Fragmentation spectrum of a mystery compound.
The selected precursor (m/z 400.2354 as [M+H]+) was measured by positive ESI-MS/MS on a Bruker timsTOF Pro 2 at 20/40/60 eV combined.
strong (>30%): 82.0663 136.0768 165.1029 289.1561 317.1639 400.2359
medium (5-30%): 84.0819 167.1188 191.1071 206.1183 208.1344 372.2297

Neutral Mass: 399.2270
Precursor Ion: C21H30N5O3+
Fragments: 208.1344 C12H18NO2+; 206.1183 C12H16NO2+; 191.1071 C12H15O2+; 84.0819 C5H10N+; 82.0663 C5H8N+
Formula: C21H29N5O3
Rdbe: 10
Smiles: COc1cc(OC)cc(C2CCN(C(=O)c3nnn(C4CCNCC4)c3C)C2)c1
